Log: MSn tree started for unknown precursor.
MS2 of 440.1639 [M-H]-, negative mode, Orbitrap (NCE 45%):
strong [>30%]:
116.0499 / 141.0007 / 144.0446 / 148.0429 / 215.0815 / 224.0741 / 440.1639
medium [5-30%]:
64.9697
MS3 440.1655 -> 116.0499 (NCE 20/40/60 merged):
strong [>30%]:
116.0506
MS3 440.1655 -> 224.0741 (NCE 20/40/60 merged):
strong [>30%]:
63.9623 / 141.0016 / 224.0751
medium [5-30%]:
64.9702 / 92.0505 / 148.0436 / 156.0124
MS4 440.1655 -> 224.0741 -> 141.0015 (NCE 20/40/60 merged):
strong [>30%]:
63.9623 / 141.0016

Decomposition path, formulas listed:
C23H26N3O4S- -(C15H20N2O4S)-> C8H6N-
C23H26N3O4S- -(C12H12N2O2)-> C11H14NO2S- -(C5H9N)-> C6H5O2S-
Formula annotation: C23H27N3O4S
Proposed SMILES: c1cc(S(=O)(=O)N2CCCCC2)ccc1C(=O)N1c2ccccc2CC1C(=O)NCC
